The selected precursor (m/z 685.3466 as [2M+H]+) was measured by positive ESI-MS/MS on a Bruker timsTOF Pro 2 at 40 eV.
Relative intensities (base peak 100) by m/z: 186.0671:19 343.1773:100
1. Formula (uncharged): C18H22N4O3
2. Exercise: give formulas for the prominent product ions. 343.1773 C18H23N4O3+, 186.0671 C10H8N3O+
3. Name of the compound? 2-{1-[3-methyl-4-(1H-1,2,4-triazol-1-yl)benzoyl]azepan-4-yl}acetic acid
4. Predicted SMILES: Cc1cc(C(=O)N2CCCC(CC(=O)O)CC2)ccc1-n1cncn1
